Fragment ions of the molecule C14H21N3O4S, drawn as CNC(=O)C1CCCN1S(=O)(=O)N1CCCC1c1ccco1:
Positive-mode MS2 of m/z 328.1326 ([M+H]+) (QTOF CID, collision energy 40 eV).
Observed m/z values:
m/z, RA
70.0652, 12
77.0384, 3
91.0541, 5
93.0699, 7
95.0490, 4
103.0544, 8
121.0650, 17
129.1022, 3
136.0761, 5
138.0921, 6
163.0538, 100
191.0493, 10
Collision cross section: 164.8
